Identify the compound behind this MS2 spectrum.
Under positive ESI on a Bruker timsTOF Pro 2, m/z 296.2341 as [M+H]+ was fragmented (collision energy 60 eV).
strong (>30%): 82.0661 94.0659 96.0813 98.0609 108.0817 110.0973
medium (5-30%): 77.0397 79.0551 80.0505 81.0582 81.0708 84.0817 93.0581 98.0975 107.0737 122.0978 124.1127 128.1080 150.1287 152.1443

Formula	C16H29N3O2
Smiles	O=C(CN1CCC(O)(CN2CCCCC2)CC1)NC1CC1
